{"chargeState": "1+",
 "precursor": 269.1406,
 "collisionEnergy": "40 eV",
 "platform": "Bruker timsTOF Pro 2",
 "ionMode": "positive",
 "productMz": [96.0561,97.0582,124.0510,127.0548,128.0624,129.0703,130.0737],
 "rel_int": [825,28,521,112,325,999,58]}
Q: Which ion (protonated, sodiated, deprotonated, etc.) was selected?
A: [M+H]+
Q: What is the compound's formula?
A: C15H16N4O
Q: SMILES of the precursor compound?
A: O=C(CCc1nnc[nH]1)N1C2CCC1c1ccccc12
